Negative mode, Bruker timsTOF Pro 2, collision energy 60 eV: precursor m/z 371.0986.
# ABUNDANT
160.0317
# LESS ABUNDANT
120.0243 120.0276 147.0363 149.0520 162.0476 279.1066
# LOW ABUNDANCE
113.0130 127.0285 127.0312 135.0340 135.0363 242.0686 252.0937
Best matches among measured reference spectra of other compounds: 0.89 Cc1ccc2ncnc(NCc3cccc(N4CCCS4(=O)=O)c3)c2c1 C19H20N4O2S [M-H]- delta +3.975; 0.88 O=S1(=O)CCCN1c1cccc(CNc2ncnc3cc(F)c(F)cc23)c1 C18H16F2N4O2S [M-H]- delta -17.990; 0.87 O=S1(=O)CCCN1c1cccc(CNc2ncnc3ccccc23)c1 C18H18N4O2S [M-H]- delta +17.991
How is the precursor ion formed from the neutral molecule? [M-H]-
Molecular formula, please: C18H17FN4O2S
Give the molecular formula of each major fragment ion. 279.1066 C16H12FN4-; 162.0476 C8H5FN3-; 160.0317 C8H3FN3-; 149.0520 C8H6FN2-; 147.0363 C8H4FN2-
Canonical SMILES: c1(F)ccc2ncnc(NCc3cccc(N4CCCS4(=O)=O)c3)c2c1
